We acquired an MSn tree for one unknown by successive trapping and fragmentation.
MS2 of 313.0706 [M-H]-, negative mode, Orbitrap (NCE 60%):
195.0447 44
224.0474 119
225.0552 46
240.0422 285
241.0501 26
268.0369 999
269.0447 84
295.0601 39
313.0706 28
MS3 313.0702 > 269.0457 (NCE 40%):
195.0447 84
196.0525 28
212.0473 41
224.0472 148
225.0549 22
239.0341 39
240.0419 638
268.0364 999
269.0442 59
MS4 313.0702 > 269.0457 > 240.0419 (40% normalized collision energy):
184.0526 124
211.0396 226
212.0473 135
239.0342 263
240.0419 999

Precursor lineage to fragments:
C17H13O6- -(C2H4O)-> C15H9O5- -(CHO)-> C14H8O4-
Candidate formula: C17H14O6
Structure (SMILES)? O=C1c2cc(O)cc(O)c2C(=O)c2c(O)cc(CC(C)O)cc21
Molecule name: 1,3,8-trihydroxy-6-[(2S)-2-hydroxypropyl]anthracene-9,10-dione
